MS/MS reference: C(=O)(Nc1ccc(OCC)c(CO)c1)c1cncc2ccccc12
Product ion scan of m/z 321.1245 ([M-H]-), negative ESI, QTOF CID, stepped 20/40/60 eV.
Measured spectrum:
over 30%: 292.085 [C17H12N2O3-]	321.126 [C19H17N2O3-] | 5 to 30%: 134.026 [C7H4NO2-]	162.020 [C8H4NO3-]	164.036 [C8H6NO3-]
